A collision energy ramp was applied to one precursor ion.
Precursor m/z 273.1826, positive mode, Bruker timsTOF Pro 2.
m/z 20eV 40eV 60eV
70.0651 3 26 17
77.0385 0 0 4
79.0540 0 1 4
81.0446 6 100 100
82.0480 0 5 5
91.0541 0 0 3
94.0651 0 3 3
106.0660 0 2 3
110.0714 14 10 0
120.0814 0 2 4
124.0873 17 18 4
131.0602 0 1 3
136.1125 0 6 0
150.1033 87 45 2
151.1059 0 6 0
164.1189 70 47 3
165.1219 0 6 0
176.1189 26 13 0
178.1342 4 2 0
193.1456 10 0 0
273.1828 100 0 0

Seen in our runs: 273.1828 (C14H21N6+) tops the low-energy scan, 81.0446 (C4H5N2+) tops the high-energy scan.
{"adduct": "[M+H]+", "fragments": "176.1189 C10H14N3+; 164.1189 C9H14N3+; 150.1033 C8H12N3+; 124.0873 C6H10N3+; 110.0714 C5H8N3+; 81.0446 C4H5N2+; 70.0651 C4H8N+", "formula": "C14H20N6", "smiles": "CN(C)c1ccc(C2CCCN2Cc2cc[nH]n2)nn1"}
